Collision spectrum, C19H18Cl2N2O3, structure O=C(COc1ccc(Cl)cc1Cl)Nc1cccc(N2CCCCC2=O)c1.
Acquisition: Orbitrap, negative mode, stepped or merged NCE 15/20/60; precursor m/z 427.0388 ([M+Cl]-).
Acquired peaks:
150.9825:25
160.9557:100
201.0417:5
391.0613:56
